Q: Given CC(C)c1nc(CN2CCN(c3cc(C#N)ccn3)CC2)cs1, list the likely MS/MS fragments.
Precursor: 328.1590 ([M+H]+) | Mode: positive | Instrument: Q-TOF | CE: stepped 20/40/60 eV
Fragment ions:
faint	70.066 [C4H8N+] 103.030 [C6H3N2+] 172.087 [C10H10N3+] 187.098 [C10H11N4+] 285.117 [C15H17N4S+]
moderate	70.995 146.072 [C8H8N3+]
intense	140.053 [C7H10NS+] 328.160 [C17H22N5S+]
Ion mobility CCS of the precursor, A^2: 186.6
